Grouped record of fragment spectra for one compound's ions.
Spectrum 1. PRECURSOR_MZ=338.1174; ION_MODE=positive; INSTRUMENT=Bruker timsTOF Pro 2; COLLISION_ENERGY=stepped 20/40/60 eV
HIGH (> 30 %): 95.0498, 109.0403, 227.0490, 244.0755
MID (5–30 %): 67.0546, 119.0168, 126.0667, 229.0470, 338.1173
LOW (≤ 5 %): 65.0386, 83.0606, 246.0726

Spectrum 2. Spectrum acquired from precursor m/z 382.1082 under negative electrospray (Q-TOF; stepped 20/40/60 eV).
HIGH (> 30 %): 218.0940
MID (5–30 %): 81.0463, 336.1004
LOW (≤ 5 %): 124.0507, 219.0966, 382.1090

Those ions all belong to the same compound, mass 337.1101 from 338.1174 as [M+H]+, 337.1100 from 382.1082 as [M+HCOO]-.
Formula	C15H19N3O4S
Fragments	from the [M+H]+ precursor, 244.0755 C9H14N3O3S+, 227.0490 C9H11N2O3S+, 119.0168 C4H7O2S+, 109.0403 C5H5N2O+, 95.0498 C6H7O+
Smiles	Cc1c(C(=O)NCCc2ccco2)cnn1C1CCS(=O)(=O)C1
